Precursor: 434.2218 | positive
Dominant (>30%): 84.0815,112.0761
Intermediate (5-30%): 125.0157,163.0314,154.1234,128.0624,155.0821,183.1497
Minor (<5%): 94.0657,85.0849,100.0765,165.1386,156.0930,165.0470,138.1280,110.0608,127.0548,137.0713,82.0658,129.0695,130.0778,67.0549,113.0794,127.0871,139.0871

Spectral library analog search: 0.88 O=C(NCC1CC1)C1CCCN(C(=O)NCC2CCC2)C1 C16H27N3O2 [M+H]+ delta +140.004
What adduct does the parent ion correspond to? [M+H]+
Monoisotopic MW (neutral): 433.2132
Candidate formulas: C23H32ClN3O3 (+3.0 ppm), C18H37F2NO4S2 (+3.0 ppm), C19H38Cl2FNO4 (-3.9 ppm); 115 CHNOPSFCl formulas within 10 ppm
Determine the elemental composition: C23H32ClN3O3
Parent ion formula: C23H33ClN3O3+
Fragment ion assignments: 183.1497 C10H19N2O+, 163.0314 C10H8Cl+, 155.0821 C7H11N2O2+, 154.1234 C9H16NO+, 128.0624 C10H8+, 125.0157 C7H6Cl+, 112.0761 C6H10NO+, 84.0815 C5H10N+
Any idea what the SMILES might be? O=C(NCC1CC1)C1CCCN(C(=O)NCC2(c3cccc(Cl)c3)CCOCC2)C1
Which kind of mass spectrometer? Bruker timsTOF Pro 2
Collision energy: 60 eV
CCS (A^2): 203.8
